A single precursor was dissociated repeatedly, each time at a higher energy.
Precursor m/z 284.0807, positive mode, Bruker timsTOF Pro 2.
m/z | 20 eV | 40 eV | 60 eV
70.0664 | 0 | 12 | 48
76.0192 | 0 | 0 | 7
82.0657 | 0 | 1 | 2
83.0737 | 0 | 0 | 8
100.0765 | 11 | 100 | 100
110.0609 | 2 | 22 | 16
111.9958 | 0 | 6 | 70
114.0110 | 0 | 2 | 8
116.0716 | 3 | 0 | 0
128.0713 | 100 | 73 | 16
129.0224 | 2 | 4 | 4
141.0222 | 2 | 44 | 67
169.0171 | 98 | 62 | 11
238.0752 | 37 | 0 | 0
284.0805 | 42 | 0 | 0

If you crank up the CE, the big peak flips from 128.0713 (C6H10NO2+) to 100.0765 (C5H10NO+).
{"adduct": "[M+H]+", "formula": "C12H14ClN3O3", "name": "1-{[(5-chloropyridin-2-yl)carbamoyl]methyl}pyrrolidine-2-carboxylic acid", "smiles": "O=C(CN1CCCC1C(=O)O)Nc1ccc(Cl)cn1"}
